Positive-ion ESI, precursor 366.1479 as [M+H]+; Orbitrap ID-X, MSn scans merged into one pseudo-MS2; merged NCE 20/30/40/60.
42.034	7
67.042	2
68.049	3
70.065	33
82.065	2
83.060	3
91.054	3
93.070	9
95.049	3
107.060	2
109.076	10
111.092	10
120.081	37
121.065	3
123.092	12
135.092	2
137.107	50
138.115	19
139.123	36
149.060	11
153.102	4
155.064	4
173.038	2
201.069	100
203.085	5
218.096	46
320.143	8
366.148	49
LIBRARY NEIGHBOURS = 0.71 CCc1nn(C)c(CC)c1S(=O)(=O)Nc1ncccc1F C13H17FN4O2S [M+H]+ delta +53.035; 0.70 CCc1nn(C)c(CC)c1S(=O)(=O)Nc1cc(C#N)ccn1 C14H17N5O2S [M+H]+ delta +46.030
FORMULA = C17H23N3O4S
PRECURSOR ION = C17H24N3O4S+
FRAGMENTS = 218.096 C8H16N3O2S+, 201.069 C8H13N2O2S+, 137.107 C8H13N2+
GROUPS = carboxylic acid; sulfonamide; benzene ring; pyrazole
SMILES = CCc1nn(C)c(CC)c1S(=O)(=O)NC(C(=O)O)c1cccc(C)c1
